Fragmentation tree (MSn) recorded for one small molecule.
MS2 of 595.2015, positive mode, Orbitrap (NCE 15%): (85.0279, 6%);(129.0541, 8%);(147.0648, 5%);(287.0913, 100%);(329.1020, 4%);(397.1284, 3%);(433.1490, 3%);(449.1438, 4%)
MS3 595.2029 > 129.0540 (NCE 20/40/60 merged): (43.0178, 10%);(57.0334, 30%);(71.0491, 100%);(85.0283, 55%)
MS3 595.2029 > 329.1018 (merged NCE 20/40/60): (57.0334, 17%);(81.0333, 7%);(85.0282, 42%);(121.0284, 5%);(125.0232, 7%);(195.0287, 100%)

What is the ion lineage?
C28H35O14+ -(C22H26O11)-> C6H9O3+
C28H35O14+ -(C10H18O8)-> C18H17O6+
How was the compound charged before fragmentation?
[M+H]+
Elemental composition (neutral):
C28H34O14
State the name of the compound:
Poncirin
Output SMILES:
COc1ccc(C2CC(=O)c3c(O)cc(OC4OC(CO)C(O)C(O)C4OC4OC(C)C(O)C(O)C4O)cc3O2)cc1
Most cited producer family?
Rutaceae
